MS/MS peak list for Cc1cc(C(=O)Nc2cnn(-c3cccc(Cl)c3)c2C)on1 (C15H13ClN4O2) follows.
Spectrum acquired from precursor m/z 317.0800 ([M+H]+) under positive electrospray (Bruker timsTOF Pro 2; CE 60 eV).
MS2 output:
strong (>30%): 82.0294 [C4H4NO+] 111.0002 [C6H4Cl+] 152.0263
medium (5-30%): 75.0236 [C6H3+] 128.0501 129.0553 144.0683 155.0609 [C10H7N2+] 156.0657 164.0266 170.0723 179.0379 [C9H8ClN2+]
CCS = 180.3
